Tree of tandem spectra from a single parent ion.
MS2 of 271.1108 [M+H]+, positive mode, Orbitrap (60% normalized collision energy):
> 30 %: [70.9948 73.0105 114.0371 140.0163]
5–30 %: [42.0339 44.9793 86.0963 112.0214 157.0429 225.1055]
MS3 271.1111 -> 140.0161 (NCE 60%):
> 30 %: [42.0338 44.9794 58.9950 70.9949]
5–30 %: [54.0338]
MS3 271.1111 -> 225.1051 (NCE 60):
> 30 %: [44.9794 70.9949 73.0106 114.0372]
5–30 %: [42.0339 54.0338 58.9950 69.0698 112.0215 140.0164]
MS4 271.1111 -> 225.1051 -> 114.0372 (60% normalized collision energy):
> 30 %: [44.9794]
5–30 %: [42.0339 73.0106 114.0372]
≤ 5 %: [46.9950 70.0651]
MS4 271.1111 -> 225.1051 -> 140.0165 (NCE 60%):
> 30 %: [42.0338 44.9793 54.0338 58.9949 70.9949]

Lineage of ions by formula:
C12H19N2O3S+ -(C6H13NO2)-> C6H6NOS+
C12H19N2O3S+ -(CH2O2)-> C11H17N2OS+ -(C6H9NO)-> C5H8NS+
C12H19N2O3S+ -(CH2O2)-> C11H17N2OS+ -(C5H11N)-> C6H6NOS+
- From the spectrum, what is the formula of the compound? C12H18N2O3S
- Which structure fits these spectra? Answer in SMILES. C(NC(=O)c1sc(C)nc1C)(C(=O)O)C(C)CC
